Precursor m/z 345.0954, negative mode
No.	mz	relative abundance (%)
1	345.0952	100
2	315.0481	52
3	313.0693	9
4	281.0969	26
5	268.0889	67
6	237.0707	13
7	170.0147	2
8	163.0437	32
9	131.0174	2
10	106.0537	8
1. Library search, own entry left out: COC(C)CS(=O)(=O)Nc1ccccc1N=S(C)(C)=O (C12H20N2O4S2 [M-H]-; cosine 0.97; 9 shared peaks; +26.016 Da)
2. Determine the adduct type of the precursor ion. [M-H]-
3. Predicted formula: C14H22N2O4S2
4. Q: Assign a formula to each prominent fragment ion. 315.0481 C12H15N2O4S2-; 313.0693 C13H17N2O3S2-; 163.0437 C6H11O3S-
5. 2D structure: COC(CS(=O)(=O)Nc1ccccc1N=S(C)(C)=O)C1CC1
6. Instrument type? Bruker timsTOF Pro 2
7. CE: 20 eV
8. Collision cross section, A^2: 175.2
